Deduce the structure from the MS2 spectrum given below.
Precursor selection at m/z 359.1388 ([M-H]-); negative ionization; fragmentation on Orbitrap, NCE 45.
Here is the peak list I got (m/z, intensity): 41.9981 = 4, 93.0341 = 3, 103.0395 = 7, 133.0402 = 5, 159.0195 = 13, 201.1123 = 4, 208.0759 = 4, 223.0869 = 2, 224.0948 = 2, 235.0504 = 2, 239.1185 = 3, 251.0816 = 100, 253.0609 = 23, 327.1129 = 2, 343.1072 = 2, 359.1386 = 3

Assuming [M-H]-, subtracting the adduct gives 359.1388 + 1.0073 = 360.1461 Da for the neutral.
Formula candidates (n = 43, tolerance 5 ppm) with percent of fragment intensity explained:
C12H18F2N8O3 -2.5 ppm, 98%
C22H20N2O3 -3.7 ppm, 98%
C13H22FN6O3P -4.0 ppm, 98%
C14H22ClFN6O2 -4.5 ppm, 82%
Equal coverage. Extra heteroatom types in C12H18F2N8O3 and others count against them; C22H20N2O3 stands (-3.7 ppm, RDBE 14).
Reading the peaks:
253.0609 C14H9N2O3-, loss of C8H10
251.0816 C15H11N2O2-, loss of C7H8O
208.0759 C14H10NO-, loss of C8H9NO2
159.0195 C8H3N2O2-, loss of C14H16O
133.0402 C7H5N2O-, loss of C15H14O2
41.9981 CNO-, loss of C21H19NO2; cyanate
Conclusion: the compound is COc1ccccc1C(=O)Nc1cccc(NC(=O)c2cccc(C)c2)c1, formula C22H20N2O3.
